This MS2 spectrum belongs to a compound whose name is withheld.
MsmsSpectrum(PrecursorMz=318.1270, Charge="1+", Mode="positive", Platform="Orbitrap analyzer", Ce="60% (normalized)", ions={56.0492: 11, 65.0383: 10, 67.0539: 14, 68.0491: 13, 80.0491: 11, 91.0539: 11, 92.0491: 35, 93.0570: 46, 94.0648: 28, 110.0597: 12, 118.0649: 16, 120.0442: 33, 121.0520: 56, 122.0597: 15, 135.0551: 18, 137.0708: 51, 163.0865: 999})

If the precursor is [M+H]+, then M = 318.1270 - 1.0073 = 317.1197 Da.
Formula: C16H19N3O2S, -0.2 ppm, RDBE 9 (one of 24 candidates at 5 ppm).
Peak-by-peak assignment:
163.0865 C9H11N2O+, loss of C7H9NOS
137.0708 C7H9N2O+, loss of C9H11NOS
121.0520 C7H7NO+, loss of C9H13N2OS
120.0442 C7H6NO+, loss of C9H14N2OS
We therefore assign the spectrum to CC(C(=O)NCCc1cccs1)n1nc(C2CC2)ccc1=O, a compound of formula C16H19N3O2S.
